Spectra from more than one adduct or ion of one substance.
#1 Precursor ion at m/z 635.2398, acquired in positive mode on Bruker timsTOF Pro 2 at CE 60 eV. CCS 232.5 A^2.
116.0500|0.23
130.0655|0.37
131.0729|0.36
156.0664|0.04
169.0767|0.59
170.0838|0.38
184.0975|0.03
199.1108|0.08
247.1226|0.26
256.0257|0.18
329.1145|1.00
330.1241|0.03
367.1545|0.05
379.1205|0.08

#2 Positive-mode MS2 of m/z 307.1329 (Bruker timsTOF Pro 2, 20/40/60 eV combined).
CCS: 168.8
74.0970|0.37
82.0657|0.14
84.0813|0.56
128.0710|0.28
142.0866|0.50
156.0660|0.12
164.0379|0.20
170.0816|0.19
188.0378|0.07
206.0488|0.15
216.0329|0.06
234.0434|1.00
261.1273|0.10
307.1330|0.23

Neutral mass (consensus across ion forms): 306.1253 from 635.2398 as [2M+Na]+, 306.1256 from 307.1329 as [M+H]+
Determine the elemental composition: C12H22N2O5S. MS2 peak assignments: from the [2M+Na]+ precursor, 329.1145 C12H22N2NaO5S+, 256.0257 C8H11NNaO5S+, 156.0664 C7H10NO3+. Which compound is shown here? 1-[2-(diethylsulfamoyl)acetyl]-3-methylpyrrolidine-3-carboxylic acid. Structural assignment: CCN(CC)S(=O)(=O)CC(=O)N1CCC(C)(C(=O)O)C1.
